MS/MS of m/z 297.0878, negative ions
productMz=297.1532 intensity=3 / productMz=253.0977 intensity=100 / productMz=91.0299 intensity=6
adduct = [M-H]-
candidate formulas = C16H14N2O4 (-0.9 ppm), C11H15ClN6O2 (+1.9 ppm), C9H20ClN4O3P (-3.6 ppm), C13H15FN2O5 (-4.8 ppm); 24 CHNOPSFCl formulas within 5 ppm
formula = C16H14N2O4
fragments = 253.0977 C15H13N2O2-
smiles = CC(C)c1ccc2oc3nc(N)c(C(=O)O)cc3c(=O)c2c1
name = amlexanox
instrument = Orbitrap ID-X
collision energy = NCE 30%
